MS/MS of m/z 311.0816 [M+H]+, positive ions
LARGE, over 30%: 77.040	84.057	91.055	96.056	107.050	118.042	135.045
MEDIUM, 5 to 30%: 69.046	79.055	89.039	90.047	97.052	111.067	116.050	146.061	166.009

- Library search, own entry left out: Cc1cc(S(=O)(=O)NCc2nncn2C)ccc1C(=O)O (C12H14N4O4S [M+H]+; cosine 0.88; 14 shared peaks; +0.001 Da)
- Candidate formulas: C12H12ClFN6O (-0.6 ppm), C17H14ClF3 (+2.3 ppm), C12H14N4O4S (+2.4 ppm); 65 CHNOPSFCl formulas within 10 ppm
- What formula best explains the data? C12H14N4O4S
- Fragment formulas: 107.050 C7H7O+, 96.056 C4H6N3+, 91.055 C7H7+, 84.057 C3H6N3+, 77.040 C6H5+
- Rings/DBs: 8
- Output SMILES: Cc1ccc(C(=O)O)c(S(=O)(=O)NCc2nncn2C)c1
- MS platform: Bruker timsTOF Pro 2
- Energy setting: 60 eV
- Collision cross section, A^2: 167.8
